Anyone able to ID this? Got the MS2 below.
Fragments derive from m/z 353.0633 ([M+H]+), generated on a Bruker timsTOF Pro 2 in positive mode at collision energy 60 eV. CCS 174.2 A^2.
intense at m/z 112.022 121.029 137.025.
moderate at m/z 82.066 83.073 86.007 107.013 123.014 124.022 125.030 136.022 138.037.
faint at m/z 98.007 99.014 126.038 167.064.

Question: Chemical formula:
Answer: C15H16N2O4S2
Question: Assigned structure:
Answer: O=S(=O)(c1ccc2c(c1)OCO2)N1CCCC(c2nccs2)C1
Question: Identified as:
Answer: 1-(1,3-dioxaindane-5-sulfonyl)-3-(1,3-thiazol-2-yl)piperidine
